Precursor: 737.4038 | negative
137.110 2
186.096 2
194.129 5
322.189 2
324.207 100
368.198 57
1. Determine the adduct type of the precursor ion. [2M-H]-
2. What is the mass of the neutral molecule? 369.2052
3. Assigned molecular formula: C21H27N3O3
4. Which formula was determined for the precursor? C42H53N6O6-
5. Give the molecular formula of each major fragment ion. 368.198 C21H26N3O3-, 324.207 C20H26N3O-, 194.129 C10H16N3O-
6. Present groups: carboxylic acid; amide; benzene ring; piperidine; pyrazole
7. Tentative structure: Cc1cc(C(=O)N2CCC(C(=O)O)(c3ccccc3)CC2)nn1C(C)(C)C
8. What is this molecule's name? 1-(1-tert-butyl-5-methyl-1H-pyrazole-3-carbonyl)-4-phenylpiperidine-4-carboxylic acid
9. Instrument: Bruker timsTOF Pro 2
10. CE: stepped 20/40/60 eV
11. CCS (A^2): 283.2
